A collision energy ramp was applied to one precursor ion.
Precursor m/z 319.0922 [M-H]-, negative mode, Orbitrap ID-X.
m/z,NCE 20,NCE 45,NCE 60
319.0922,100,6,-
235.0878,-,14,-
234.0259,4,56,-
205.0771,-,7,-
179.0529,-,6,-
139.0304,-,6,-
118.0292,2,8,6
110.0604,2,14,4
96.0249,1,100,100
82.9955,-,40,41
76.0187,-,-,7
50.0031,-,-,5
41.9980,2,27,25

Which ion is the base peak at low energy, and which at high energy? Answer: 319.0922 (C16H16FN2O2S-) and 96.0249 (C5H3FN-), respectively.
From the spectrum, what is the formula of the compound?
C16H17FN2O2S
Tentative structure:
s1cccc1C(NC(=O)c1cncc(F)c1)C1CCOCC1
